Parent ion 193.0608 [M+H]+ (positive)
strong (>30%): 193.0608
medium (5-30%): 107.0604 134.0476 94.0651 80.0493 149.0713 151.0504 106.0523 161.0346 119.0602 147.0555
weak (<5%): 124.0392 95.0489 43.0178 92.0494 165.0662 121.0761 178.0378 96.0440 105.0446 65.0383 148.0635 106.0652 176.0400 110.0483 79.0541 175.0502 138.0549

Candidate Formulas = C9H8N2O3 (+0.2 ppm), C7H10F2N2S (+1.3 ppm)
Formula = C9H8N2O3
Fragments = 151.0504 C7H7N2O2+, 149.0713 C8H9N2O+, 134.0476 C7H6N2O+, 107.0604 C6H7N2+, 106.0523 C6H6N2+
Smiles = c12ccc(C(=O)O)cc1n(C)c(=O)[nH]2
Instrument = Orbitrap ID-X
Collision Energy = stepped or merged NCE 20/45/60
